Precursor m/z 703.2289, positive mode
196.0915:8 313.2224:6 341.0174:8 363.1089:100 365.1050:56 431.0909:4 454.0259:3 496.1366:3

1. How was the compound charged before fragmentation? [2M+Na]+
2. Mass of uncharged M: 340.1190
3. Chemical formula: C16H21ClN2O4
4. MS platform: Bruker timsTOF Pro 2
5. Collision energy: 40 eV
6. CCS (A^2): 238.0
